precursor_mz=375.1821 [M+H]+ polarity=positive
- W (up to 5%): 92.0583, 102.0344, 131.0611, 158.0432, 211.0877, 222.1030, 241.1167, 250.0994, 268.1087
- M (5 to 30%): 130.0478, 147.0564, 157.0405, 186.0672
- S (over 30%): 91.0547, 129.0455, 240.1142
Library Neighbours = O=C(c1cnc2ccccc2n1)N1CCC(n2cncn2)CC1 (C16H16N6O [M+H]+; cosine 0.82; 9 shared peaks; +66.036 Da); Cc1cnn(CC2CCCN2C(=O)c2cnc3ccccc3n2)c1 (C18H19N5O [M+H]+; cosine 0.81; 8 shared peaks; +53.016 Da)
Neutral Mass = 374.1743
Formula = C22H22N4O2
Smiles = O=C(NCc1ccccc1)C1CCN(C(=O)c2cnc3ccccc3n2)CC1
Instrument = Bruker timsTOF Pro 2
Collision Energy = 40 eV
Ccs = 183.8
